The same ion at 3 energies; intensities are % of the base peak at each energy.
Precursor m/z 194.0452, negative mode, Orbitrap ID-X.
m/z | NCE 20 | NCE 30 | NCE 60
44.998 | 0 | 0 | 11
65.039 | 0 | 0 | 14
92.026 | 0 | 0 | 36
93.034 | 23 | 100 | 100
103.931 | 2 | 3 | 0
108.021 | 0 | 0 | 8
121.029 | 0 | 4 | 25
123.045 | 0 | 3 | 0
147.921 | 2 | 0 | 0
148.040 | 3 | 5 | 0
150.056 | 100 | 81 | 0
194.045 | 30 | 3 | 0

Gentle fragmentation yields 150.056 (C8H8NO2-) as the main ion, while stronger fragmentation makes 93.034 (C6H5O-) the main ion.
Q: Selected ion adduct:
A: [M-H]-
Q: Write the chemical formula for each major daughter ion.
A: 150.056 C8H8NO2-; 121.029 C7H5O2-; 93.034 C6H5O-; 92.026 C6H4O-; 65.039 C5H5-; 44.998 CHO2-
Q: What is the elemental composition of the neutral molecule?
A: C9H9NO4
Q: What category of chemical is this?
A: Benzoic acids and derivatives
Q: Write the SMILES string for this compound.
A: O=C(O)CNC(=O)c1cccc(O)c1
Q: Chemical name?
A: 3-hydroxyhippuric acid
